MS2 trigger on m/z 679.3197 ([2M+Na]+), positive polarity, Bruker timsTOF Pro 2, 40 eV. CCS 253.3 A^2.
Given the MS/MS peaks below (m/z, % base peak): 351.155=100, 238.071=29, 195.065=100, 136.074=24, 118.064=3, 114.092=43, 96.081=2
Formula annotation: C16H20N6O2. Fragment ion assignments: 238.071 C10H9N5NaO+, 136.074 C6H11NNaO+, 114.092 C6H12NO+. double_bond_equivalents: 10. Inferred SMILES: Cc1cc(C)n2ncc(-c3noc(C4(C)CC(O)CN4C)n3)c2n1. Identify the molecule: 5-(3-{5,7-dimethylpyrazolo[1,5-a]pyrimidin-3-yl}-1,2,4-oxadiazol-5-yl)-1,5-dimethylpyrrolidin-3-ol.
